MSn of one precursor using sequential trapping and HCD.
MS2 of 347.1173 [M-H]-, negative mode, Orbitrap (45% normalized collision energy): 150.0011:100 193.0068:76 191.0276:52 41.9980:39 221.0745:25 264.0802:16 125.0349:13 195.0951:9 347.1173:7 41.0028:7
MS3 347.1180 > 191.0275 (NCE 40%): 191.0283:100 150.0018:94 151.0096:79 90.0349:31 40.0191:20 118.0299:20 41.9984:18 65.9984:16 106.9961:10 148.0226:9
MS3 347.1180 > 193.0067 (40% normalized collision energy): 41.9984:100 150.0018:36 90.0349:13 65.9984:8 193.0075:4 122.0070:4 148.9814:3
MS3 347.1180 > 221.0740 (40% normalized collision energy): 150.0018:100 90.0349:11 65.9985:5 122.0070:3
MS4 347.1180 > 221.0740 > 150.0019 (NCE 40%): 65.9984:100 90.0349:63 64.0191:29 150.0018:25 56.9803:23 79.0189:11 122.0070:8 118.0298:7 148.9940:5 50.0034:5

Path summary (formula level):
C16H19N4O3S- -(C7H12N2O2)-> C9H7N2OS-
C16H19N4O3S- -(C8H14N2O)-> C8H5N2O2S-
C16H19N4O3S- -(C5H6N2O2)-> C11H13N2OS- -(C4H9N)-> C7H4NOS-
{"formula": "C16H20N4O3S", "smiles": "Cc1cc(C(=O)Nc2sc3c(c2C(N)=O)CCN(C(C)C)C3)no1"}
